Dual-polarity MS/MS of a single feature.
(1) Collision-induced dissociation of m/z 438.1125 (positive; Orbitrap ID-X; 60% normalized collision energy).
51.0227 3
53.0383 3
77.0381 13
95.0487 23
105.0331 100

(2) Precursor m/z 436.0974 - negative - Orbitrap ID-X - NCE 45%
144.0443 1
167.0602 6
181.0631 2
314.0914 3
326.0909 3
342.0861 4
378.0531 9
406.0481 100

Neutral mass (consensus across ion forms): 437.1052 from 438.1125 as [M+H]+; 437.1047 from 436.0974 as [M-H]-
FORMULA	C22H19N3O5S
FRAGMENTS	from the [M+H]+ precursor, 105.0331 C7H5O+; 77.0381 C6H5+
SMILES	COc1cc(NC2=NS(=O)(=O)c3ccccc32)c(OC)cc1NC(=O)c1ccccc1
